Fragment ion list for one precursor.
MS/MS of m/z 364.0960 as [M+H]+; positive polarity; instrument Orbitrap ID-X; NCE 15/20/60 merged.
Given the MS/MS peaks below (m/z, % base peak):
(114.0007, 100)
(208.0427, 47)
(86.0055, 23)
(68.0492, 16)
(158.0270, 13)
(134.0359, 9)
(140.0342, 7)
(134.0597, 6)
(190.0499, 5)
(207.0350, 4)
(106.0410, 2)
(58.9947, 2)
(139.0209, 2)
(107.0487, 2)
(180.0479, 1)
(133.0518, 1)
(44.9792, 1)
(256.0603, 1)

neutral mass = 363.0889
precursor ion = C16H18N3O5S+
formula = C16H17N3O5S
rdbe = 10
name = cefadroxil
smiles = CC1=C(C(=O)O)N2C(=O)C(NC(=O)C(N)c3ccc(O)cc3)C2SC1
